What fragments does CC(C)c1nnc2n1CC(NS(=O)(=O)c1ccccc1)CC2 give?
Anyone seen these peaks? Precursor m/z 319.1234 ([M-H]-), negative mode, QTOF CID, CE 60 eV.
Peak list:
77.039,4.7% C6H5-; 77.965,3.5% NO2S-; 78.972,8.0% HNO2S-; 79.981,15.0% H2NO2S-; 92.050,100.0%; 93.034,8.1%; 108.056,38.6% C5H6N3-; 109.064,13.0%; 123.081,2.9%; 124.089,19.1% C6H10N3-; 134.072,3.8% C7H8N3-; 135.081,3.4%; 141.001,14.9% C6H5O2S-; 156.012,46.2% C6H6NO2S-; 196.042,2.9%
Ion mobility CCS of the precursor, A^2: 177.7
